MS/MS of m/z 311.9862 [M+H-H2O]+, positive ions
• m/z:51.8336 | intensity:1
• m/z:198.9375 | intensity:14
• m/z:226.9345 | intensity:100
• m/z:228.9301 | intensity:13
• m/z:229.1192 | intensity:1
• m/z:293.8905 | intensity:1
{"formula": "C12H12BrNO5", "groups": "carboxylic acid; amide; benzene ring; aryl bromide", "smiles": "CC(C(=O)O)N(C)C(=O)c1cc(Br)c2c(c1)OCO2", "instrument": "Bruker timsTOF Pro 2", "collision_energy": "40 eV", "ccs": "156.9"}
